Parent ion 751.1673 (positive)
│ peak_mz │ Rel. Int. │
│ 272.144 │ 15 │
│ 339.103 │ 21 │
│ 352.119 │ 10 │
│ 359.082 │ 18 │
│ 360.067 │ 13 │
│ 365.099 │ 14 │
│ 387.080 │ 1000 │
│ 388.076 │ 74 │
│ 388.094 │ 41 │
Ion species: [2M+Na]+. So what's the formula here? C15H11F3N6O2. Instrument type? Bruker timsTOF Pro 2. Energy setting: stepped 20/40/60 eV. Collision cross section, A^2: 257.8.
